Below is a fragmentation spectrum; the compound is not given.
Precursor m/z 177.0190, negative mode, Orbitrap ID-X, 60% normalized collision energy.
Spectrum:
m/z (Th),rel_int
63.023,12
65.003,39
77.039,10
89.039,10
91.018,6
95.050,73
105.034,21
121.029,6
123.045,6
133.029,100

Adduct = [M-H]-
Neutral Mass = 178.0266
Formula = C9H6O4
Groups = carboxylic acid, phenol, benzene ring, furan
Smiles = O=C(O)c1coc2cccc(O)c12
